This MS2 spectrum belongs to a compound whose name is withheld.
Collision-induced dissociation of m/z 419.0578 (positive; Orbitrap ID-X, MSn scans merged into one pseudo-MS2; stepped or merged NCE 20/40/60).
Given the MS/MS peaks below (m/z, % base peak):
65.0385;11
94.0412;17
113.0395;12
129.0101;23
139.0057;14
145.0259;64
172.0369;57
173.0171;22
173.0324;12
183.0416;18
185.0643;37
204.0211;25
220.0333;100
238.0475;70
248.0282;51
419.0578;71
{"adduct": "[M+H-H2O]+", "neutral_mass": "436.0609", "precursor_ion": "C19H12BClF3N2O3+", "fragments": "238.0475 C12H7F3NO+, 145.0259 C7H4F3+, 65.0385 C5H5+", "formula": "C19H13BClF3N2O4", "rdbe": "13", "groups": "amide; benzene ring; pyridine; trifluoromethyl; aryl chloride", "smiles": "O=C(Nc1ccc(Cl)cc1B(O)O)c1ccc(Oc2ccc(C(F)(F)F)cc2)nc1", "name": "HSL-IN-1"}
